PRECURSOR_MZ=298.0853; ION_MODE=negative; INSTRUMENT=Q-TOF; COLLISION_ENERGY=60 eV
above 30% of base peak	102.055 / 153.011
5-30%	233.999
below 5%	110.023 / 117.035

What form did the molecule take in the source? [M-H]-. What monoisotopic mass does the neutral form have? 299.0924. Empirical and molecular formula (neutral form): C14H18ClNO4. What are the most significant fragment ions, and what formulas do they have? 153.011 C8H6ClO-, 117.035 C8H5O-, 102.055 C4H8NO2-. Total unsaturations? 6. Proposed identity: 2-[3-(3-chloro-4-methoxyphenyl)-N-methylpropanamido]propanoic acid. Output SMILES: COc1ccc(CCC(=O)N(C)C(C)C(=O)O)cc1Cl.
